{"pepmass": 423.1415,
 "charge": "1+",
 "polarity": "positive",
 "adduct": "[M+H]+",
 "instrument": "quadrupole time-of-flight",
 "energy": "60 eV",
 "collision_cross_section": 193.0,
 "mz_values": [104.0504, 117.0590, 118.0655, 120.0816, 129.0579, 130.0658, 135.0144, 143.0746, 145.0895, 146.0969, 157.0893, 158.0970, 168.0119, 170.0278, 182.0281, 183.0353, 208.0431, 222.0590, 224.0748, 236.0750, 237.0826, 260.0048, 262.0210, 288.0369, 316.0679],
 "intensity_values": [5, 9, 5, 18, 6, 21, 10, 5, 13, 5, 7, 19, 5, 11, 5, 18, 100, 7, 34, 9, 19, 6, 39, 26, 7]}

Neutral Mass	422.1334
Formula	C20H26N2O4S2
Smiles	CN(CC1CCCN1c1ccc(S(C)(=O)=O)cc1S(C)(=O)=O)c1ccccc1
